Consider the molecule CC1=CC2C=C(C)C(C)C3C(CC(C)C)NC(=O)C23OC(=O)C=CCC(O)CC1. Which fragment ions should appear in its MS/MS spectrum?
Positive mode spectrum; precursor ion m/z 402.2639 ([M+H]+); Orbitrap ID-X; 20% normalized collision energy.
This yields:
+++ over 30%: 384.254 [C24H34NO3+], 402.264 [C24H36NO4+] | ++ 5 to 30%: 86.096 [C5H12N+], 218.154, 232.170, 316.228 [C20H30NO2+], 366.243 [C24H32NO2+] | + up to 5%: 206.154, 220.170, 271.170 [C18H23O2+], 338.248 [C23H32NO+], 341.248 [C23H33O2+]
